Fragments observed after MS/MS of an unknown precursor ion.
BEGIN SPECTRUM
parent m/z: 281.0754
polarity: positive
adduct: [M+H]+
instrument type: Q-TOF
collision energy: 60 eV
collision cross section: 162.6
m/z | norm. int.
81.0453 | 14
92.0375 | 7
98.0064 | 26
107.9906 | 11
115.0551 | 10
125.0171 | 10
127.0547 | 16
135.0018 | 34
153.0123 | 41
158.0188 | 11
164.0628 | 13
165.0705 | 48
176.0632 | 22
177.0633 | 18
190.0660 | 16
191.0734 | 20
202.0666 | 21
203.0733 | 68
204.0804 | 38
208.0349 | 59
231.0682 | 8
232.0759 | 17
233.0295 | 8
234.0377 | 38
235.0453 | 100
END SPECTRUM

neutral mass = 280.0670
formula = C16H12N2OS
rdbe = 12
smiles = NC(=O)c1cccnc1Sc1ccc2ccccc2c1
